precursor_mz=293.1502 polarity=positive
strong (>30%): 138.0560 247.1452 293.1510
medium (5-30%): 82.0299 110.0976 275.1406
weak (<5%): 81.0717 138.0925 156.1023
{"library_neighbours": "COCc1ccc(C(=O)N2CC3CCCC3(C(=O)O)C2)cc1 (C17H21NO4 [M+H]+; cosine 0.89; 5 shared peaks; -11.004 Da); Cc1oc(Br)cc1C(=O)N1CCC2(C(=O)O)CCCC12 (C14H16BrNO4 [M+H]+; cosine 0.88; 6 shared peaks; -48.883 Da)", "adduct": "[M+H]+", "neutral_mass": "292.1423", "candidate_formulas": "C15H20N2O4 (+2.1 ppm), C16H21FN2S (+6.8 ppm), C14H23F2O2P (+8.7 ppm); 23 CHNOPSFCl formulas within 10 ppm", "formula": "C15H20N2O4", "smiles": "CCc1onc(C)c1C(=O)N1CC2CCCC2(C(=O)O)C1", "instrument": "Bruker timsTOF Pro 2", "collision_energy": "20/40/60 eV combined", "ccs": "165.8"}
